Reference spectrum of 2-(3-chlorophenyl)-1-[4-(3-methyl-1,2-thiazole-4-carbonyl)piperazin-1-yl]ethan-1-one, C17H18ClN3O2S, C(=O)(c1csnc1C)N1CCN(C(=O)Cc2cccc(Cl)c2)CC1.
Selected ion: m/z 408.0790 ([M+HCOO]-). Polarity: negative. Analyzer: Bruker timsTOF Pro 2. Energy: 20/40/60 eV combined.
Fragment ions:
98.007 / 13 [C4H4NS-] | 125.017 / 5 [C5H5N2S-] | 167.028 / 3 [C7H7N2OS-] | 210.070 / 16 [C11H13ClNO-] | 222.034 / 2 [C9H8N3O2S-] | 289.076 / 8 | 362.074 / 100 [C17H17ClN3O2S-]
